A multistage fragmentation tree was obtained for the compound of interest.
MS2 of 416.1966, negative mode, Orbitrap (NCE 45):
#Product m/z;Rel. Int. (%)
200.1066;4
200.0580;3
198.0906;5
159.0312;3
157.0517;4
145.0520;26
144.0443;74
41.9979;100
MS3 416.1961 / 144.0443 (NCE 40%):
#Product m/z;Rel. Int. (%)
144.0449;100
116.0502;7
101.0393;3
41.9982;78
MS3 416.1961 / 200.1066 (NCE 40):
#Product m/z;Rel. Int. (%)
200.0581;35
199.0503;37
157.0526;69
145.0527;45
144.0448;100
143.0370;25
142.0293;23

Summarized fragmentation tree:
C25H26N3O3-, minus C12H12N2O2 gives C13H14NO-
Precursor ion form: [M-H]-
Neutral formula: C25H27N3O3
Structure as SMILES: O(C)c1ccc2[nH]cc(CCNC(=O)c3cn(CC(C)C)c(=O)c4ccccc34)c2c1
